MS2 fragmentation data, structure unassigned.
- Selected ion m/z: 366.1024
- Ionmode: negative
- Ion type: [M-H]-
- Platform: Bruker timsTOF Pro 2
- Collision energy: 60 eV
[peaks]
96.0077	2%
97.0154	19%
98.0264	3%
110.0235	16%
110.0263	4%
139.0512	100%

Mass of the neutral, [M-H]- basis: 366.1024 + 1.0073 = 367.1097 Da
Of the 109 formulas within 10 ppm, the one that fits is C17H19ClFN3O3 (-0.6 ppm, RDBE 9).
Main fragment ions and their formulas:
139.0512 C6H7N2O2-, loss of C11H11ClFNO
110.0235 C5H4NO2-, loss of C12H14ClFN2O
Bond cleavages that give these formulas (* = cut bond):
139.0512 *N1CC2C(=O)NC(=O)C2C1
The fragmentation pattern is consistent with CC(C)(CNC(=O)N1CC2C(=O)NC(=O)C2C1)c1c(F)cccc1Cl, formula C17H19ClFN3O3.
